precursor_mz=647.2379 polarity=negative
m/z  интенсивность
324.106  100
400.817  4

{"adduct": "[2M-H]-", "formula": "C17H16N4O3", "instrument": "Bruker timsTOF Pro 2", "collision_energy": "60 eV", "ccs": "248.7"}
